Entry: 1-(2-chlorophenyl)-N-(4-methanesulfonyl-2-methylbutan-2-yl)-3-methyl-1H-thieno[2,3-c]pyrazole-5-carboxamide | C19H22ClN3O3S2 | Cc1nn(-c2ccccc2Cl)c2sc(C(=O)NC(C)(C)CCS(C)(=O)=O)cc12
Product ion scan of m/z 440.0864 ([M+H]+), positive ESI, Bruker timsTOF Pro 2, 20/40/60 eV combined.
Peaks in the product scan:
moz=162.012; y=0.06,
moz=213.048; y=0.10,
moz=216.045; y=0.06,
moz=241.044; y=0.10,
moz=248.017; y=0.07,
moz=249.025; y=0.11,
moz=256.055; y=0.08,
moz=257.062; y=0.22,
moz=275.005; y=0.24,
moz=292.031; y=0.06,
moz=405.118; y=0.17,
moz=440.088; y=1.00
Collision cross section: 206.2
